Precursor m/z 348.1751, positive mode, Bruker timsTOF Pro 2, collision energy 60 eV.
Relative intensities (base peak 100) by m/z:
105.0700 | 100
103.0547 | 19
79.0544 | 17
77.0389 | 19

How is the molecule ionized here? [M+H]+
What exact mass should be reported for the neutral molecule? 347.1667
Write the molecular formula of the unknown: C18H25N3O2S
Tentative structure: CCN(C1CC1)S(=O)(=O)c1c(C)nn(Cc2ccccc2C)c1C
